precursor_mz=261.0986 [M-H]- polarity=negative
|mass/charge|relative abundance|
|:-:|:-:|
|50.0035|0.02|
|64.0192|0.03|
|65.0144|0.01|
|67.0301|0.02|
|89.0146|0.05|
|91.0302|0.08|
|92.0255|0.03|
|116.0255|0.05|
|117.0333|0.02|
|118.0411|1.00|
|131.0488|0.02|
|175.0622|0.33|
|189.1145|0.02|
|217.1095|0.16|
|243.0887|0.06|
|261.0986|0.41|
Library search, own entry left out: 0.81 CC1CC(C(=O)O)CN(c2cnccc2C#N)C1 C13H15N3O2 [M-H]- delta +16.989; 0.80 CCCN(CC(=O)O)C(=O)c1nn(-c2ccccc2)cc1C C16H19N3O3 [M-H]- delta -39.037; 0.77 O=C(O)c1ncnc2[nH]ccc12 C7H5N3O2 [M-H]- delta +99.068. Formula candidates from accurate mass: C12H22O2S2 (-0.9 ppm), C10H16F2N4S (-1.9 ppm), C12H14N4O3 (-2.7 ppm); 9 CHNOPSFCl formulas within 5 ppm. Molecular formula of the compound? C12H14N4O3. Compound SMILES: CN(CCCC(=O)O)C(=O)c1ncnc2[nH]ccc12. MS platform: Orbitrap ID-X, MSn scans merged into one pseudo-MS2. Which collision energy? NCE 20/30/40/60 merged.
